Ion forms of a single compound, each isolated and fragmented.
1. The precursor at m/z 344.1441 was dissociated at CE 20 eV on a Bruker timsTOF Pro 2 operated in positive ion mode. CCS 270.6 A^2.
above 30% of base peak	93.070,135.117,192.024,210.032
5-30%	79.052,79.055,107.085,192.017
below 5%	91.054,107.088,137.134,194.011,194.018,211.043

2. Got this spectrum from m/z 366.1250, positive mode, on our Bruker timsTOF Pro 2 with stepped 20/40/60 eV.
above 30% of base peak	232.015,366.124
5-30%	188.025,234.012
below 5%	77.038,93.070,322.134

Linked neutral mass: 343.1368 from 344.1441 as [M+H]+; 343.1358 from 366.1250 as [M+Na]+
Question: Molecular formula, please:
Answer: C18H21N3O2S
Question: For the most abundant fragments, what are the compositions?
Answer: from the [M+H]+ precursor, 210.032 C8H8N3O2S+; 192.024 C8H6N3OS+; 135.117 C10H15+; 107.085 C8H11+; 93.070 C7H9+
Question: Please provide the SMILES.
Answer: Cn1cc(-c2nc(C(=O)OCC3=CCC4CC3C4(C)C)cs2)cn1
